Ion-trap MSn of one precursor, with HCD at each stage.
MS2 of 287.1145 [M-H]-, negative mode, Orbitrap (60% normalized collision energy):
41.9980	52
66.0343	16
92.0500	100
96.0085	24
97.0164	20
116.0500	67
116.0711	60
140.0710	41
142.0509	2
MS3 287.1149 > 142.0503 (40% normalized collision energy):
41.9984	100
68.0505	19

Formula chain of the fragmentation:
C14H15N4O3- -(C8H7N3)-> C6H8NO3-
{"formula": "C14H16N4O3", "smiles": "CC(C)C(NC(=O)c1cn(-c2ccccc2)nn1)C(=O)O"}
